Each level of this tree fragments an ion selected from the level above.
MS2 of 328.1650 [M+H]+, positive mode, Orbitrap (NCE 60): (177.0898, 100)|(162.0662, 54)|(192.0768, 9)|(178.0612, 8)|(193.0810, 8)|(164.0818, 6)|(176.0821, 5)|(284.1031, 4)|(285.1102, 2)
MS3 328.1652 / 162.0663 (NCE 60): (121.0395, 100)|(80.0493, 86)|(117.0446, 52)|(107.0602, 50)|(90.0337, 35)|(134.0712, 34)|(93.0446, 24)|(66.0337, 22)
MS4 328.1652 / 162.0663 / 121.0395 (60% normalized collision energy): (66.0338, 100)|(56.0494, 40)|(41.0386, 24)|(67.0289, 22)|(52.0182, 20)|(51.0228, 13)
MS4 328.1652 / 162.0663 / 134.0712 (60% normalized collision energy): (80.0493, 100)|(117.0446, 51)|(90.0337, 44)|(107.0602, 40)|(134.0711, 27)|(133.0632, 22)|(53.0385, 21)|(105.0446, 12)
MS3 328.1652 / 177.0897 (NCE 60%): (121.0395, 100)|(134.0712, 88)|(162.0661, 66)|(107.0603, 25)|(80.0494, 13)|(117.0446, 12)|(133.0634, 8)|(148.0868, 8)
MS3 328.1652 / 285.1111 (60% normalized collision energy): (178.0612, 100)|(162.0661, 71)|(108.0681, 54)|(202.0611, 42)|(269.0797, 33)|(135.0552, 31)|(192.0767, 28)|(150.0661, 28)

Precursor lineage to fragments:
C18H22N3O3+, minus C10H14O2 gives C8H8N3O+, minus C2H3N gives C6H5N2O+
C18H22N3O3+, minus C10H14O2 gives C8H8N3O+, minus CO gives C7H8N3+
C18H22N3O3+, minus C9H11O2 gives C9H11N3O+
C18H22N3O3+, minus C3H7 gives C15H15N3O3+
formula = C18H21N3O3
smiles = CCCOc1cccc(Oc2cc3c(cc2N)n(C)c(=O)n3C)c1
